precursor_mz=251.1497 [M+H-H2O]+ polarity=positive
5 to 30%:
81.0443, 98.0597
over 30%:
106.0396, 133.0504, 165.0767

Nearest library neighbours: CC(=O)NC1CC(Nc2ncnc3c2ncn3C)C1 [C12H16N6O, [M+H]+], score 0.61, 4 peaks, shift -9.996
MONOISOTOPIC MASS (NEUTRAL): 268.1535
Formula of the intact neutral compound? C12H20N4O3
Annotate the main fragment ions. 165.0767 C7H9N4O+, 133.0504 C6H5N4+, 106.0396 C5H4N3+, 98.0597 C5H8NO+, 81.0443 C4H5N2+
Detected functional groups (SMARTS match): alcohol; methoxy; urea; pyrimidine
SMILES: n1ccc(COC)nc1NC(=O)NC(CO)C(C)C
MS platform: Orbitrap ID-X
Energy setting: NCE 60%
